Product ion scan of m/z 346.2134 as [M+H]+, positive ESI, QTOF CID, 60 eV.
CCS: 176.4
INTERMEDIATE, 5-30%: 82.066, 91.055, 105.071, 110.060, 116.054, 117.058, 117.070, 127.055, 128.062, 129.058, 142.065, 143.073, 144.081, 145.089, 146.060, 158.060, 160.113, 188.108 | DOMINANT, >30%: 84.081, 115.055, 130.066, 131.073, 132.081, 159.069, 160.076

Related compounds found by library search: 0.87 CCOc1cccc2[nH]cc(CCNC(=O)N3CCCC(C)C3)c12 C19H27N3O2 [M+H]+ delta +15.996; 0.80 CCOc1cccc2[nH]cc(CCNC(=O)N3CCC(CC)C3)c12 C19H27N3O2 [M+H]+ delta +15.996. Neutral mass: 345.2052. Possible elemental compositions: C14H30F3N3OS (-0.1 ppm), C16H28FN3O4 (-0.8 ppm), C19H27N3O3 (+2.6 ppm), C14H25F2N7O (-7.9 ppm), C17H26F3N3O (+9.6 ppm); 27 CHNOPSFCl formulas within 10 ppm. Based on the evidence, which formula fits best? C19H27N3O3. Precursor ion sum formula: C19H28N3O3+. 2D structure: CCOc1cccc2[nH]cc(CCNC(=O)N3CCCC(OC)C3)c12.
